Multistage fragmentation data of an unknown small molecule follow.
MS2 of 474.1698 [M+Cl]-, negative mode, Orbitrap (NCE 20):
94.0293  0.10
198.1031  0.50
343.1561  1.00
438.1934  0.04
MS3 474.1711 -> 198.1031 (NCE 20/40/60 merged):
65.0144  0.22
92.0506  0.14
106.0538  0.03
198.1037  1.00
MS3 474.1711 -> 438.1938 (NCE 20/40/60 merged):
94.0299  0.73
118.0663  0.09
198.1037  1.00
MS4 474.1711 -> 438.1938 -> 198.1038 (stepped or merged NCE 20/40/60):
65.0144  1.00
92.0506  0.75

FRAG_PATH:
C26H25ClN5O2- -(C14H13ClN2O2)-> C12H12N3-
C26H25ClN5O2- -(ClH)-> C26H24N5O2- -(C14H12N2O2)-> C12H12N3-
{"formula": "C26H25N5O2", "smiles": "O=C(Nc1cc(C2CC2)nn1-c1ccccc1)NC(Cn1ccccc1=O)c1ccccc1"}
